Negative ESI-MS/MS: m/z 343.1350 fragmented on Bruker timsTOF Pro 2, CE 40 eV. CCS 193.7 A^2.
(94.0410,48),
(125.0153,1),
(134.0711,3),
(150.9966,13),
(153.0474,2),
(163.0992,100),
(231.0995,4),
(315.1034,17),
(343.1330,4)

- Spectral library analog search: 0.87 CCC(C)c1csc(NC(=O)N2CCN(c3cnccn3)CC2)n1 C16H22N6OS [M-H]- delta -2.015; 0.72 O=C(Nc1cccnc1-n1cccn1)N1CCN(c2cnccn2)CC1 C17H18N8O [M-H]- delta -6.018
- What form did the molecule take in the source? [M-H]-
- Elemental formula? C16H20N6OS
- Major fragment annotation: 315.1034 C14H15N6OS-; 163.0992 C8H11N4-; 150.9966 C6H3N2OS-; 134.0711 C7H8N3-; 94.0410 C4H4N3-
- What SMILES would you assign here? O=C(Nc1nc(C2CCC2)cs1)N1CCN(c2ncccn2)CC1
